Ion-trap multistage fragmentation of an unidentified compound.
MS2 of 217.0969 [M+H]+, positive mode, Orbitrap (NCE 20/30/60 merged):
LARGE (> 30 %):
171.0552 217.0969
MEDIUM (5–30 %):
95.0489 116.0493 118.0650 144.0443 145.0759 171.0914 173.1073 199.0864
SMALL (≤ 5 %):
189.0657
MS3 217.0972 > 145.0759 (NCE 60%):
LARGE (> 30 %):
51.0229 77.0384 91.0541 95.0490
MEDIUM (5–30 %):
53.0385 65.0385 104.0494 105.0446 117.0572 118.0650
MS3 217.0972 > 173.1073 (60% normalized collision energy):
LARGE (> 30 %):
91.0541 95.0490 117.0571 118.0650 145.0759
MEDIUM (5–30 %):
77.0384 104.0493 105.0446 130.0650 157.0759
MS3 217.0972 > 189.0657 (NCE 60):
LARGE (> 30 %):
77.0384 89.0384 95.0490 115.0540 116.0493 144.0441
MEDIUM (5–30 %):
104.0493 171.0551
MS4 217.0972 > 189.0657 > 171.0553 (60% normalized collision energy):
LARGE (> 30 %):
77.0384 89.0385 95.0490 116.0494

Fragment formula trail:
C12H13N2O2+ -(C3H4O2)-> C9H9N2+
C12H13N2O2+ -(CO2)-> C11H13N2+
C12H13N2O2+ -(C2H4)-> C10H9N2O2+ -(H2O)-> C10H7N2O+
{"formula": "C12H12N2O2", "smiles": "CCn1ncc(C(=O)O)c1-c1ccccc1"}
